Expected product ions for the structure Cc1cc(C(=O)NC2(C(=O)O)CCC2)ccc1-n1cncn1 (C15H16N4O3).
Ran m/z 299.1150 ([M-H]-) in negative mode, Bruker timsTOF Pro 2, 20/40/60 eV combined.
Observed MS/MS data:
30-100%	158.0726 [C9H8N3-]; 227.0940 [C12H11N4O-]; 255.1248 [C14H15N4O-]; 299.1150 [C15H15N4O3-]
5-30%	68.0246 [C2H2N3-]; 131.0613; 157.0638; 200.0832; 271.0831 [C13H11N4O3-]
0-5%	96.0447 [C5H6NO-]; 184.0514 [C10H6N3O-]; 212.0698 [C13H10NO2-]
